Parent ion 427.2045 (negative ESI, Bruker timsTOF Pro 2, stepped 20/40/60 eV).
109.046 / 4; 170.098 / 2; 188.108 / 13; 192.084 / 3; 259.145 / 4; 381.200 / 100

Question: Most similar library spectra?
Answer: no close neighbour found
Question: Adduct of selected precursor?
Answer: [M+HCOO]-
Question: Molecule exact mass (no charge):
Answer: 382.2057
Question: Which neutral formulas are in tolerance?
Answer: C16H27FN8S (-0.1 ppm), C23H27FN2O2 (+1.7 ppm), C18H27F5N2O (+5.1 ppm), C12H27FN8O5 (-6.7 ppm), C16H32F2N4S2 (+6.9 ppm); 55 CHNOPSFCl formulas within 10 ppm
Question: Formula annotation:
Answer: C23H27FN2O2
Question: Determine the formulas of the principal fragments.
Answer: 381.200 C23H26FN2O2-, 259.145 C15H19N2O2-, 188.108 C12H14NO-
Question: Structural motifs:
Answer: amide, aniline nitrogen, benzene ring, aryl fluoride
Question: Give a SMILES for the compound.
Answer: C1N(C(C)C(=O)NCCc2ccc(F)cc2)c2ccccc2C12CCOCC2
Question: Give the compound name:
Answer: 2-{1,2-dihydrospiro[indole-3,4'-oxan]-1-yl}-N-[2-(4-fluorophenyl)ethyl]propanamide
